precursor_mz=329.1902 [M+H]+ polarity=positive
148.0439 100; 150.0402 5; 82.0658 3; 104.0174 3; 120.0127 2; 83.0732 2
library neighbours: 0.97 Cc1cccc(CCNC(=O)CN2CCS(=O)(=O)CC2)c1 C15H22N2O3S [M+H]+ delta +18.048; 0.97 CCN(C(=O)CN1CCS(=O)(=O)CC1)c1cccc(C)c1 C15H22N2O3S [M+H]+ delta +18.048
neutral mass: 328.1821
formula: C16H28N2O3S
fragments: 148.0439 C5H10NO2S+
smiles: O=C(CN1CCS(=O)(=O)CC1)N(CC1CC1)C1CCCCC1
instrument: Bruker timsTOF Pro 2
collision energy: 40 eV
ccs: 186.4
